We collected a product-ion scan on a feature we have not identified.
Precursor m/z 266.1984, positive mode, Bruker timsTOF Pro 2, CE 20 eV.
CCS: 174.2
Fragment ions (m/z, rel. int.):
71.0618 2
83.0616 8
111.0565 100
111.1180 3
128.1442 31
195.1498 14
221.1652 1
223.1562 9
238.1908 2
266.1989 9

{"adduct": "[M+H]+", "neutral_mass": "265.1903", "precursor_ion": "C13H24N5O+", "fragments": "223.1562 C11H19N4O+, 128.1442 C8H18N+", "formula": "C13H23N5O", "rdbe": "5", "groups": "amide, primary amine", "smiles": "NCCn1cc(C(=O)NCCCC2CCCC2)nn1"}
